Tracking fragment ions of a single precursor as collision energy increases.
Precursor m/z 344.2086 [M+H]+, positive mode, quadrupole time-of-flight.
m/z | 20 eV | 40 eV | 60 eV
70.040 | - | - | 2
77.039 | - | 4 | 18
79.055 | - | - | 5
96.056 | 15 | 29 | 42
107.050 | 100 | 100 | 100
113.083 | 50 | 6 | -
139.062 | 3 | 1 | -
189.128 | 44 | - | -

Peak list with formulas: 189.128 C13H17O+, 113.083 C4H9N4+, 107.050 C7H7O+, 96.056 C4H6N3+, 77.039 C6H5+. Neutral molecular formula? C18H25N5O2. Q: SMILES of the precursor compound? CC(NC(=O)NCc1ccc(OC2CCCCC2)cc1)c1nc[nH]n1.
